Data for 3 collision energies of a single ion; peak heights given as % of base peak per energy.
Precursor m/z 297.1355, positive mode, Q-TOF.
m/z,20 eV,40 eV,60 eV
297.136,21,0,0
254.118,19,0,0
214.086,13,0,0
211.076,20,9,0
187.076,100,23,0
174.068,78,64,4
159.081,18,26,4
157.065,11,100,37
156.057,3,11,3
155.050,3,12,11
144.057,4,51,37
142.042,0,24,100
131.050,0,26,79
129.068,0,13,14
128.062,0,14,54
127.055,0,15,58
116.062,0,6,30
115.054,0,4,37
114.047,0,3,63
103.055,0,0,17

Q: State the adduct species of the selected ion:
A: [M+H]+
Q: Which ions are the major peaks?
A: 187.076 C12H11O2+, 159.081 C11H11O+, 157.065 C11H9O+, 155.050 C11H7O+, 131.050 C9H7O+, 128.062 C10H8+, 127.055 C10H7+, 116.062 C9H8+
Q: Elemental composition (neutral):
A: C16H16N4O2
Q: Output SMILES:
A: COc1ccc2ccc(OCc3nnnn3C3CC3)cc2c1
Q: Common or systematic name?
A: 1-cyclopropyl-5-{[(7-methoxynaphthalen-2-yl)oxy]methyl}-1H-1,2,3,4-tetrazole
